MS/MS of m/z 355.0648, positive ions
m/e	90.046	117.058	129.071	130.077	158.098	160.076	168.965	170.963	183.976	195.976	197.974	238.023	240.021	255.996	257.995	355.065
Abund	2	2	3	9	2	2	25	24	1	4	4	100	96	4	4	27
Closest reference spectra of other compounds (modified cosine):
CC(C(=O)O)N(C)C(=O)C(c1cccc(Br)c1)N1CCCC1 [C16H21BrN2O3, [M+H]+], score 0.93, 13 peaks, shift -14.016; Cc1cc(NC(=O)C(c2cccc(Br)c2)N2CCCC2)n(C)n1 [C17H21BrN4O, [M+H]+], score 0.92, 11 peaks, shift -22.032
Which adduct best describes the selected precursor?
[M+H]+
Monoisotopic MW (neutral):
354.0579
What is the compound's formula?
C15H19BrN2O3
Functional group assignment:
carboxylic acid; amide; tertiary amine; benzene ring; pyrrolidine; aryl bromide
Structure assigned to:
2-[2-(3-bromophenyl)-N-methyl-2-(pyrrolidin-1-yl)acetamido]acetic acid
Which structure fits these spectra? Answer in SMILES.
CN(CC(=O)O)C(=O)C(c1cccc(Br)c1)N1CCCC1
MS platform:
Bruker timsTOF Pro 2
Collision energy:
20/40/60 eV combined
CCS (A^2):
173.2
